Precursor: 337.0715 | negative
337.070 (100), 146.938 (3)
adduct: [M-H]-
formula: C19H14O6
instrument: Orbitrap ID-X
collision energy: 20% (normalized)
